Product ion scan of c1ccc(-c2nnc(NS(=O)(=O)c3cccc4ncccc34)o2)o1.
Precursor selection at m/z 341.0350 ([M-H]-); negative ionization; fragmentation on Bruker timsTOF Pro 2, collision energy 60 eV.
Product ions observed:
> 79.018 | 2
> 103.967 | 4
> 128.051 | 100 (C9H6N-)
> 144.046 | 15
> 168.056 | 21
> 232.018 | 14
Collision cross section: 175.6
